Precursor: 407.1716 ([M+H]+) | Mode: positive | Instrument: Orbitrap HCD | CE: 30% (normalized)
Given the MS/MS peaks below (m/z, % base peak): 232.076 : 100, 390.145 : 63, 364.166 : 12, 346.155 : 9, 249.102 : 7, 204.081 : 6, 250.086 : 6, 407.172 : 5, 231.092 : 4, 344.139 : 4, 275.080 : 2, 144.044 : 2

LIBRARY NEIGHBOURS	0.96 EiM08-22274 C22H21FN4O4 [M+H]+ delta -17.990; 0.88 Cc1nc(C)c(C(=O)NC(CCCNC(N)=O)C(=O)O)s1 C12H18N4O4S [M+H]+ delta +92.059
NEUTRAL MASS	406.1641
CANDIDATE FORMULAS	C15H27F4N2O4P (-0.3 ppm), C22H22N4O4 (+0.5 ppm), C23H23FN4S (+3.9 ppm), C16H33Cl2FN2O2S (+4.8 ppm); 72 CHNOPSFCl formulas within 5 ppm
FORMULA	C22H22N4O4
GROUPS	carboxylic acid, amide, urea, benzene ring, pyridine
SMILES	NC(=O)NCCCC(NC(=O)c1cc(-c2ccccc2)nc2ccccc12)C(=O)O
NAME	EiM08-12208
